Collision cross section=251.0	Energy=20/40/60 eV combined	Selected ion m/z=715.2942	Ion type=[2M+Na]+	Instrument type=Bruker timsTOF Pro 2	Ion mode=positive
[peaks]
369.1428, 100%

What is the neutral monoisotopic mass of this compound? 346.1529. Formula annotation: C18H22N2O5.
